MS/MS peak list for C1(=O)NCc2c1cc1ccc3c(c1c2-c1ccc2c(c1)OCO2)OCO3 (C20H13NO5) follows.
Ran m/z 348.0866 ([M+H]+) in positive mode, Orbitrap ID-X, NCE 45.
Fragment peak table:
<mz_array>217.0651 219.0809 245.0602 247.0758 273.0555 275.0711 301.0505 304.0740</mz_array>
<intensity_array>60 42 100 82 46 57 33 10</intensity_array>
<label>"C16H9O+" "C16H11O+" "C17H9O2+" "C17H11O2+" "C18H9O3+" "C18H11O3+" "C19H9O4+" "C19H12O4+"</label>
